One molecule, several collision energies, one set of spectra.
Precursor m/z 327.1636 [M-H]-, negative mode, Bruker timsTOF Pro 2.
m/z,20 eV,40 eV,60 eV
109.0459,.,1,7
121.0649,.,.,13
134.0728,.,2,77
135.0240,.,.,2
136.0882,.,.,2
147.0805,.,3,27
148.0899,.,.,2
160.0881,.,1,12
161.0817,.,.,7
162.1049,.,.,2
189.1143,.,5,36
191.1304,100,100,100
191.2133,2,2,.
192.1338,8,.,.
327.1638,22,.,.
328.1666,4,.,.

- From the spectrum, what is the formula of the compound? C18H21FN4O
- Propose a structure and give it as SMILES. O=C(Cc1ccccc1F)N1CCC(c2n[nH]c(C3CC3)n2)CC1
